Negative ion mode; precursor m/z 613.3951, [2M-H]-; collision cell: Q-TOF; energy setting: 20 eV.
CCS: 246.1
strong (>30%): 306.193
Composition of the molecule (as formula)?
C15H25N5O2
